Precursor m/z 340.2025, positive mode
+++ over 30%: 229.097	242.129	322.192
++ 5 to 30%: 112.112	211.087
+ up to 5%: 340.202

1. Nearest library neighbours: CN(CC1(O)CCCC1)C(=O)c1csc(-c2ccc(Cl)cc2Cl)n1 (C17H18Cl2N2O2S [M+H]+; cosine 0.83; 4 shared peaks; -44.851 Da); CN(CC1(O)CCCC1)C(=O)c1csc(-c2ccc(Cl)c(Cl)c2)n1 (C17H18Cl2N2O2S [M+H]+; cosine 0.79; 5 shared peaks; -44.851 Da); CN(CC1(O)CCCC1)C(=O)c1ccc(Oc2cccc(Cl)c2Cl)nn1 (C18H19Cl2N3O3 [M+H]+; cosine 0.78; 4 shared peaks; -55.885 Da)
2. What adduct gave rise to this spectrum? [M+H]+
3. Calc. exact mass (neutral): 339.1947
4. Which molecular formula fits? C20H25N3O2
5. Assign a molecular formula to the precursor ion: C20H26N3O2+
6. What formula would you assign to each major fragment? 322.192 C20H24N3O+; 242.129 C14H16N3O+; 229.097 C13H13N2O2+; 211.087 C13H11N2O+; 112.112 C7H14N+
7. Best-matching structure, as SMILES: CN(CC1(O)CCCC1)C(=O)c1nn(-c2ccccc2)c2c1CCC2
8. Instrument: Orbitrap ID-X
9. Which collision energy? NCE 20%
